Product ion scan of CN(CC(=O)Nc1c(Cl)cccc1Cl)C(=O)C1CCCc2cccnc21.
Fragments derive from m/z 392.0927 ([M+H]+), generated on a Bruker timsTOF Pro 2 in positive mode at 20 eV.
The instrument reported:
mz | Rel. Int.
--- | ---
132.082 | 104
160.077 | 189
178.087 | 109
203.119 | 788
231.114 | 999
233.024 | 38
392.093 | 679
Ion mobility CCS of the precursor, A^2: 186.1
